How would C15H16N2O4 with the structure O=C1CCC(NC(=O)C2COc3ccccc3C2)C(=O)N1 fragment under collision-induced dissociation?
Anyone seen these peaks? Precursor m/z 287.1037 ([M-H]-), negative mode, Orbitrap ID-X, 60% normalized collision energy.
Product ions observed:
intense (>30%): m/z 41.9983 [CNO-]; 67.0301 [C3H3N2-]; 82.0298 [C4H4NO-]; 109.0409 [C5H5N2O-]; 119.0504 [C8H7O-]; 127.0516 [C5H7N2O2-]; 133.0662 [C9H9O-]
moderate (5-30%): m/z 41.0031 [C2HO-]; 58.0297 [C2H4NO-]; 93.0347 [C6H5O-]; 131.0506 [C9H7O-]; 147.0455 [C9H7O2-]
